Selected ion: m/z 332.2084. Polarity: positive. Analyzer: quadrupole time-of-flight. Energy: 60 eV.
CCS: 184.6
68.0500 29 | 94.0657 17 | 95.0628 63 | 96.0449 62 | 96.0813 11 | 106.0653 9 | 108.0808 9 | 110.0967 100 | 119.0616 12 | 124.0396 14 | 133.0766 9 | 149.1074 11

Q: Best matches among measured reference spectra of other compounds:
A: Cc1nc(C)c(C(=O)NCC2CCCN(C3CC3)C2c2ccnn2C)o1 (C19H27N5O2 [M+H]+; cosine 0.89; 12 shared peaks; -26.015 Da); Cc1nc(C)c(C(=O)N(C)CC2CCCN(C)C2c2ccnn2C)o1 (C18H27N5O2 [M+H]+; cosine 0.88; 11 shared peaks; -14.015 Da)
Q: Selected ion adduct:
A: [M+H]+
Q: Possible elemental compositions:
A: C17H25N5O2 (+0.9 ppm), C14H29ClF3N3 (+2.8 ppm), C12H25F4N5O (+4.8 ppm), C14H29N5O2S (-9.3 ppm); 16 CHNOPSFCl formulas within 10 ppm
Q: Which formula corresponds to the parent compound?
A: C17H25N5O2
Q: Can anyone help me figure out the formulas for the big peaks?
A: 110.0967 C7H12N+; 96.0449 C5H6NO+; 68.0500 C4H6N+
Q: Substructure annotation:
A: amide; tertiary amine; piperidine; pyrazole
Q: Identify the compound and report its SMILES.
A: Cc1nc(C)c(C(=O)NCC2CCCN(C)C2c2ccnn2C)o1
